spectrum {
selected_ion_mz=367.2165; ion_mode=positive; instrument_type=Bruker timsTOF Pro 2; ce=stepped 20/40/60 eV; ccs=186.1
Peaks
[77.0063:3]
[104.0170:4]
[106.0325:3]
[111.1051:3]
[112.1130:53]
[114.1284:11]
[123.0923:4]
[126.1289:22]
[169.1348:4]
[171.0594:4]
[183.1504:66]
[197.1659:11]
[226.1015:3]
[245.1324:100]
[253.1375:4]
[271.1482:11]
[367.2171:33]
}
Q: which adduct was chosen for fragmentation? [M+H]+
Give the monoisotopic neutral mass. 366.2089
Composition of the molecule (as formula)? C18H30N4O2S
Precursor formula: C18H31N4O2S+
Note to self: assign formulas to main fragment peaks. 245.1324 C11H21N2O2S+; 197.1659 C11H21N2O+; 183.1504 C10H19N2O+; 126.1289 C8H16N+; 112.1130 C7H14N+
Any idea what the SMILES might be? CCn1cc(C2CS(=O)CCN2CC(=O)N2C(C)CCCC2C)cn1
